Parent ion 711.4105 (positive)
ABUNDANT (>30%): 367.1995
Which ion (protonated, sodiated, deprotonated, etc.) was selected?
[2M+Na]+
Elemental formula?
C20H28N2O3
Formula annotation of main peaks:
367.1995 C20H28N2NaO3+
Which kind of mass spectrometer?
Bruker timsTOF Pro 2
Energy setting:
20/40/60 eV combined
Collision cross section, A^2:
267.6
